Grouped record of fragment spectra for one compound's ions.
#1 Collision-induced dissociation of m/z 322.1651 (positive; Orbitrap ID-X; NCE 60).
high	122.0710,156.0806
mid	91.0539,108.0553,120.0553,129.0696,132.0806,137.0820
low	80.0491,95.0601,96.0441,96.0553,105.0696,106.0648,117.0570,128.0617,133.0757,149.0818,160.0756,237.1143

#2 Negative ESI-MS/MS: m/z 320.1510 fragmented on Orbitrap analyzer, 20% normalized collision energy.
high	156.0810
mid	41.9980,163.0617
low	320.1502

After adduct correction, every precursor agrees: 321.1578 from 322.1651 as [M+H]+; 321.1583 from 320.1510 as [M-H]-.
formula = C18H19N5O
fragments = from the [M+H]+ precursor, 156.0806 C11H10N+, 132.0806 C9H10N+, 122.0710 C6H8N3+, 120.0553 C6H6N3+, 91.0539 C7H7+
smiles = O=C(NCCNc1ncccn1)C(c1ccccc1)n1cccc1
